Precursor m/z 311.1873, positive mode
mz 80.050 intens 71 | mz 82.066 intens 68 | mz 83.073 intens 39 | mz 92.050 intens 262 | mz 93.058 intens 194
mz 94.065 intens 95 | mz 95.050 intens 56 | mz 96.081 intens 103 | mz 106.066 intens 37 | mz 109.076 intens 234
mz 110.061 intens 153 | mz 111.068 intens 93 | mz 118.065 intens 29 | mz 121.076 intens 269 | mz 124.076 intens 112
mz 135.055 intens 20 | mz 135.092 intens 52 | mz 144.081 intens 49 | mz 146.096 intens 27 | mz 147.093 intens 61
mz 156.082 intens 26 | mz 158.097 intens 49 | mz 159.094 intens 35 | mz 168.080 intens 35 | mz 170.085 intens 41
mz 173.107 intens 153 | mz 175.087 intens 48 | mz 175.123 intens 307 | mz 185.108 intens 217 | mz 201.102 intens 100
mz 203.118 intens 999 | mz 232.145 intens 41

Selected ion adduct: [M+H]+
What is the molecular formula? C18H22N4O
Proposed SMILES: c1(NC(=O)C2CCN(Cc3ccccn3)CC2)cccc(C)n1
Which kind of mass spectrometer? Bruker timsTOF Pro 2
Energy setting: 40 eV
Collision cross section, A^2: 172.6
